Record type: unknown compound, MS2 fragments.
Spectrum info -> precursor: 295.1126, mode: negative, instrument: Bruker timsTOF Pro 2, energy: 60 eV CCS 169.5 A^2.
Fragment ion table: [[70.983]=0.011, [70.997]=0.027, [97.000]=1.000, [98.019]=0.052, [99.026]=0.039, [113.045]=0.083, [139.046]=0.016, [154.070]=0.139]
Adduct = [M-H]-
Formula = C14H20N2O3S
Smiles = CC(C)(C)c1csc(CCNC(=O)C2CC2C(=O)O)n1
Name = 2-{[2-(4-tert-butyl-1,3-thiazol-2-yl)ethyl]carbamoyl}cyclopropane-1-carboxylic acid
